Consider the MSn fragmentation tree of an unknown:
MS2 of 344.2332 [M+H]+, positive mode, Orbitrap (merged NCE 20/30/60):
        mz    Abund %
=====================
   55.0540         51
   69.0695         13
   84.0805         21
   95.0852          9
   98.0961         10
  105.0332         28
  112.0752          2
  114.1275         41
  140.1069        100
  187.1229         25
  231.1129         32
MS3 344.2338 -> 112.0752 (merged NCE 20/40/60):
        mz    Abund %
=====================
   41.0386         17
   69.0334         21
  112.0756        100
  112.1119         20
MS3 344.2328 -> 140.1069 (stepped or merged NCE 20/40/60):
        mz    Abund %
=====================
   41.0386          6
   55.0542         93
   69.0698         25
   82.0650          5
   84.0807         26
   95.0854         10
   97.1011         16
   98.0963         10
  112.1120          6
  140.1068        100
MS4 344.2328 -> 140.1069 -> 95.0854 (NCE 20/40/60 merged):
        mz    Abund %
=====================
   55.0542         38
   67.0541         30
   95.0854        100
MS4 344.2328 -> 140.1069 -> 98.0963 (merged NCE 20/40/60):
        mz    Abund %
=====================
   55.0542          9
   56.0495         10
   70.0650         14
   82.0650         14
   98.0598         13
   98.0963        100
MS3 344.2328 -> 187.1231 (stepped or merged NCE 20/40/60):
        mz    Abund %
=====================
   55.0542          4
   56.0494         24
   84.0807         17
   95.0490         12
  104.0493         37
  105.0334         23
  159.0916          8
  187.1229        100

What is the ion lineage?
C20H30N3O2+ -(C14H20N2O)-> C6H10NO+
C20H30N3O2+ -(C12H16N2O)-> C8H14NO+ -(CH3NO)-> C7H11+
C20H30N3O2+ -(C12H16N2O)-> C8H14NO+ -(C2H2O)-> C6H12N+
C20H30N3O2+ -(C8H15NO2)-> C12H15N2+
Formula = C20H29N3O2
Smiles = CC(C)C1CCCN1C(=O)NC1CCN(C(=O)c2ccccc2)CC1
Name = N-(1-benzoylpiperidin-4-yl)-2-(propan-2-yl)pyrrolidine-1-carboxamide
